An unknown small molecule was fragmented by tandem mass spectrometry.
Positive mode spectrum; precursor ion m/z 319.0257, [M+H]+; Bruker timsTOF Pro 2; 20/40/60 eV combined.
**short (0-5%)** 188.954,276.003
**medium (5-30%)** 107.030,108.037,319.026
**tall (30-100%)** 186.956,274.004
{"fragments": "274.004 C11H11BrF2N+; 108.037 C7H5F+", "neutral_losses": "CH3NO (formamide (or NH3 + CO)) to 274.004", "formula": "C12H13BrF2N2O", "groups": "amide, tertiary amine, benzene ring, pyrrolidine, aryl fluoride, aryl bromide", "smiles": "c1(CN2CC(F)CC2C(N)=O)c(F)cccc1Br"}
